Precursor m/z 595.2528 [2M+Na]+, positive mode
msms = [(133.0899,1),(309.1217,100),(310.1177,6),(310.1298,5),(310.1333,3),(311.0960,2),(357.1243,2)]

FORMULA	C16H18N2O3
GROUPS	amide, methoxy, benzene ring, pyridine
SMILES	O=C(NC1(C)CCOC1)c1ccc2cc(OC)ccc2n1
INSTRUMENT	Bruker timsTOF Pro 2
COLLISION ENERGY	60 eV
CCS	241.5
